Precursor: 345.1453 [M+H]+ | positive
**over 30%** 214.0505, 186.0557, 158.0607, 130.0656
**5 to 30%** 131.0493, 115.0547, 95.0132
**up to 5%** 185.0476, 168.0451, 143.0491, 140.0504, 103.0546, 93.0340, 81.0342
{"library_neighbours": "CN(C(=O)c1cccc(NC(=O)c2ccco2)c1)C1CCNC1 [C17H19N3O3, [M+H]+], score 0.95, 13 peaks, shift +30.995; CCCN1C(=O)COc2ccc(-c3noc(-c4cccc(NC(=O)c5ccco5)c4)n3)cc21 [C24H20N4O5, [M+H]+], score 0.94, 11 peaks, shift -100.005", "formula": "C18H20N2O5", "fragments": "214.0505 C12H8NO3+, 186.0557 C11H8NO2+, 168.0451 C11H6NO+, 158.0607 C10H8NO+, 95.0132 C5H3O2+", "rdbe": "10", "smiles": "CCC(C)(NC(=O)c1cccc(NC(=O)c2ccco2)c1)C(=O)OC", "instrument": "Bruker timsTOF Pro 2", "collision_energy": "40 eV", "ccs": "183.2"}
